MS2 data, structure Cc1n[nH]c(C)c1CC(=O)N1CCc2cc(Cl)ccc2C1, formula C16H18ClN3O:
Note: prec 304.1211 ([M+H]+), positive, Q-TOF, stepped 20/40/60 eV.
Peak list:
68.050 66
109.076 999
137.072 72
139.031 21
168.058 110
304.122 835
CCS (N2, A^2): 180.5
